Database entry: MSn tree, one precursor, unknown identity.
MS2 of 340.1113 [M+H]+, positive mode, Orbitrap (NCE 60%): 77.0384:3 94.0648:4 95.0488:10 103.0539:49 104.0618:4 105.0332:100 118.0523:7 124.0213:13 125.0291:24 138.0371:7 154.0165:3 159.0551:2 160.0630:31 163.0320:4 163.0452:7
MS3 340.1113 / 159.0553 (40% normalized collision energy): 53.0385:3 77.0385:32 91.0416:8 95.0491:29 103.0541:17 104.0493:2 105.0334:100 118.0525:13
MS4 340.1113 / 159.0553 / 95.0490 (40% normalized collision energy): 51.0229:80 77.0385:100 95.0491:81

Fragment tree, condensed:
C18H18N3O2S+, minus C9H11NOS gives C9H7N2O+
FORMULA: C18H17N3O2S
SMILES: CCC(=O)Nc1ccc(SCc2nnc(-c3ccccc3)o2)cc1
NAME: N-(4-{[(5-PHENYL-1,3,4-OXADIAZOL-2-YL)METHYL]SULFANYL}PHENYL)PROPANAMIDE
